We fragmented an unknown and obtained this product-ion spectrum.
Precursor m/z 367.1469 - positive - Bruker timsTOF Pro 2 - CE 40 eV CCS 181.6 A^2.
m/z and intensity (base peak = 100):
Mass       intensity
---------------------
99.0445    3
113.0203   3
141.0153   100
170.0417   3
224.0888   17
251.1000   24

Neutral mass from [M+H]+: 367.1469 - 1.0073 = 366.1396 Da.
96 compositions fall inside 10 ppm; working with C18H20F2N2O4 (+1.4 ppm; RDBE 9).
Consistent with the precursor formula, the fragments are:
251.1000 C13H13F2N2O+, loss of C5H8O3
224.0888 C12H12F2NO+, loss of C6H9NO3
141.0153 C7H3F2O+, loss of C11H18N2O3
113.0203 C6H3F2+, loss of C12H18N2O4
99.0445 C5H7O2+, loss of C13H14F2N2O2
Possible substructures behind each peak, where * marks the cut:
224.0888 *C1CCN(C(=O)c2ccc(F)cc2F)CC1
141.0153 *C(=O)c1ccc(F)cc1F
113.0203 *c1ccc(F)cc1F
99.0445 *CC1(C(=O)O)CC1
The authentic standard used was 1-({[1-(2,4-difluorobenzoyl)piperidin-4-yl]formamido}methyl)cyclopropane-1-carboxylic acid, C18H20F2N2O4, SMILES O=C(NCC1(C(=O)O)CC1)C1CCN(C(=O)c2ccc(F)cc2F)CC1.
